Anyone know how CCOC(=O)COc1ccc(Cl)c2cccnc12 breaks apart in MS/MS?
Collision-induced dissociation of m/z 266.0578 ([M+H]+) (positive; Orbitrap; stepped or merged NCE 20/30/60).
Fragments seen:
{127.0419, 2}[C9H5N+] {151.0183, 20} {162.0106, 9}[C9H5ClN+] {163.0184, 3} {164.0264, 4}[C9H7ClN+]
{179.0134, 59} {180.0214, 11}[C9H7ClNO+] {192.0213, 100}[C10H7ClNO+] {220.0162, 20}[C11H7ClNO2+] {238.0271, 7}[C11H9ClNO3+]
{266.0582, 35}[C13H13ClNO3+]
